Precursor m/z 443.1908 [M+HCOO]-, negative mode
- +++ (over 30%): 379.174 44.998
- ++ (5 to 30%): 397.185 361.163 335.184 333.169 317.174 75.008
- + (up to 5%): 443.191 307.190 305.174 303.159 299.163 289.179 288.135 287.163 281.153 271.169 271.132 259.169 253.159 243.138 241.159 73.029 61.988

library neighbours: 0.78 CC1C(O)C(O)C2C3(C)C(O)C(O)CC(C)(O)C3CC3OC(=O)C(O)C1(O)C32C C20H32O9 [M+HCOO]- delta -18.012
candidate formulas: C10H27F4N8O2P (-1.2 ppm), C12H22F4N10O (+3.0 ppm), C14H28F2N6O3S (+3.6 ppm), C20H30O8 (-3.7 ppm); 44 CHNOPSFCl formulas within 5 ppm
formula: C20H30O8
neutral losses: CH2O2 (formic acid from the adduct) to 397.185
smiles: CC1=C2CC3OC(=O)C(O)C4(O)C(C)C(O)C(O)C(C2(C)C(O)C(O)C1)C34C
instrument: Orbitrap ID-X
collision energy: 30% (normalized)
